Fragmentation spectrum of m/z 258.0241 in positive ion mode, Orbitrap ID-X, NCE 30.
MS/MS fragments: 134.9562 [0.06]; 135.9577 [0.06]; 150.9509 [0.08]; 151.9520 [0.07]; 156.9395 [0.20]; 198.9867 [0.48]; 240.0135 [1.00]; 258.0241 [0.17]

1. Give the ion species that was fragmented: [M+H]+
2. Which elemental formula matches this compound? C9H12BrN3O
3. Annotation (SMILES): CNC(=O)c1nc(C(C)C)ncc1Br
